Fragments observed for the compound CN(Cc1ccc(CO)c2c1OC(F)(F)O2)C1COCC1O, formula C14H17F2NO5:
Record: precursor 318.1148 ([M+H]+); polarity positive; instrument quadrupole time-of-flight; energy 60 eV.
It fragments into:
strong (>30%): 77.0391 [C6H5+]
medium (5-30%): 152.0273 [C8H5FO2+] 107.0496 [C7H7O+] 79.0548 [C6H7+]
weak (<5%): 108.0374 89.0389 [C7H5+] 81.0340 [C5H5O+]
Collision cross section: 170.0
